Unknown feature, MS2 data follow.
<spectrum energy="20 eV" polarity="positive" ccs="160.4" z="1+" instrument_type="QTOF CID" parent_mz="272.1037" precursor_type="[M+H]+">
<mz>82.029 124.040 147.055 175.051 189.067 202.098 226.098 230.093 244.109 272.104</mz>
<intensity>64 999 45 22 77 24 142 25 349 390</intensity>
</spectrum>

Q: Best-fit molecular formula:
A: C14H13N3O3
Q: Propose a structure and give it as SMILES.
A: Cc1noc(C)c1C(=O)N1CC(=O)Nc2ccccc21
Q: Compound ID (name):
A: 4-(3,5-dimethyl-1,2-oxazole-4-carbonyl)-1,2,3,4-tetrahydroquinoxalin-2-one
